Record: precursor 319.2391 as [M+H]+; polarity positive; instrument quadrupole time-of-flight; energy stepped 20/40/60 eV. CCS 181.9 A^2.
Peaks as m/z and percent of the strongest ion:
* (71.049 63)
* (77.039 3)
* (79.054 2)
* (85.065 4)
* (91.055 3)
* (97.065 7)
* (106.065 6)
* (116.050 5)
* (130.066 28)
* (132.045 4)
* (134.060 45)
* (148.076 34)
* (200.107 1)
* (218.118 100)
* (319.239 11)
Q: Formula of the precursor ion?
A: C19H31N2O2+
Q: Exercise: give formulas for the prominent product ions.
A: 218.118 C13H16NO2+; 148.076 C9H10NO+; 134.060 C8H8NO+; 130.066 C9H8N+; 71.049 C4H7O+
Q: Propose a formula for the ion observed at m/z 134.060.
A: C8H8NO+
Q: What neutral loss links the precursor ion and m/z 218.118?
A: C6H15N
Q: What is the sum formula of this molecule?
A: C19H30N2O2
Q: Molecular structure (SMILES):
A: CCCN(C(=O)c1ccccc1NCCC1CCCO1)C(C)C
